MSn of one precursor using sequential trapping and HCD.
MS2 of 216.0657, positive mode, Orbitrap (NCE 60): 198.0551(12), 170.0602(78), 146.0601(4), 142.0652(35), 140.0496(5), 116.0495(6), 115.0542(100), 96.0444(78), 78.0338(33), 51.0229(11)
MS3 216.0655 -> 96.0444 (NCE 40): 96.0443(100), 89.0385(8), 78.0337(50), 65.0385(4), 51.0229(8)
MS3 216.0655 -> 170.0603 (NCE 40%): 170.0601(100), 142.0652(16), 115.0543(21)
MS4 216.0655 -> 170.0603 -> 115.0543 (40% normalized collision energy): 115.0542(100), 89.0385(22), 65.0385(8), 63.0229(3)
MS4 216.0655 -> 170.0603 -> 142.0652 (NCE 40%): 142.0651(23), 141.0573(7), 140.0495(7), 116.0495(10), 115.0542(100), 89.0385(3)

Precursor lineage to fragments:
C12H10NO3+ -(C7H4O2)-> C5H6NO+
C12H10NO3+ -(CH2O2)-> C11H8NO+ -(C2HNO)-> C9H7+
C12H10NO3+ -(CH2O2)-> C11H8NO+ -(CO)-> C10H8N+
adduct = [M+H]+
formula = C12H9NO3
smiles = O=C(O)c1ccccc1Oc1ccccn1
name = 2-(pyridin-2-yloxy)benzoic acid
